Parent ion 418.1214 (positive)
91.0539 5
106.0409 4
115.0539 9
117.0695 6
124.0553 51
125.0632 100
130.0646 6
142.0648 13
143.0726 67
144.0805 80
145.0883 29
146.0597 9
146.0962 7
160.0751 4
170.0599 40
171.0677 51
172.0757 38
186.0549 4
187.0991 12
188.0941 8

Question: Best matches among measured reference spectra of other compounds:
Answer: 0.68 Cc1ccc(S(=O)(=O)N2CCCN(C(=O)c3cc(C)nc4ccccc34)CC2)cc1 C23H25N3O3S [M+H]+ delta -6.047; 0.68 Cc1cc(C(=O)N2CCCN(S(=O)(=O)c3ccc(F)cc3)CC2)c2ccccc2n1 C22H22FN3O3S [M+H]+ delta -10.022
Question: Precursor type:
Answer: [M+H]+
Question: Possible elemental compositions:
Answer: C14H23Cl2F2N5O3 (-1.1 ppm), C15H27Cl2FN3O3P (-2.4 ppm), C16H30ClFNO2PS2 (+3.1 ppm), C20H20FN3O4S (-4.2 ppm); 101 CHNOPSFCl formulas within 5 ppm
Question: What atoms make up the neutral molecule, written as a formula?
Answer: C20H20FN3O4S
Question: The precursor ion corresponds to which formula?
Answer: C20H21FN3O4S+
Question: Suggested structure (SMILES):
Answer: CC(=O)Nc1onc(C)c1-c1ccc(C)c(S(=O)(=O)Nc2ccc(F)cc2C)c1
Question: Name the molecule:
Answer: N-(4-{3-[(4-FLUORO-2-METHYLPHENYL)SULFAMOYL]-4-METHYLPHENYL}-3-METHYL-1,2-OXAZOL-5-YL)ACETAMIDE
Question: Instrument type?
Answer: Orbitrap ID-X
Question: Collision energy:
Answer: 60% (normalized)
